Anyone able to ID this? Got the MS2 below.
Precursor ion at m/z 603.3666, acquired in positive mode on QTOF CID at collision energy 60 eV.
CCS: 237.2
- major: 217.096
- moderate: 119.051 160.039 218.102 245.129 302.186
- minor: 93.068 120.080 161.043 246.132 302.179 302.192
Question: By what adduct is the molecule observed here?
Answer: [2M+H]+
Question: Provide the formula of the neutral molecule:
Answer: C17H23N3O2
Question: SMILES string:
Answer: O=C(NCc1cccc(C(=O)N2CCCCC2)c1)N1CCC1
